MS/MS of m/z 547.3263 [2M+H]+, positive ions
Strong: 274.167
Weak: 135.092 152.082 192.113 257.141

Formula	C14H19N5O
Fragments	274.167 C14H20N5O+, 257.141 C14H17N4O+, 135.092 C8H11N2+
Rdbe	8
Groups	imidazole
Smiles	CCn1ccnc(NCC2CCc3nccn3C2)c1=O
Instrument	Bruker timsTOF Pro 2
Collision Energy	stepped 20/40/60 eV
Ccs	214.7
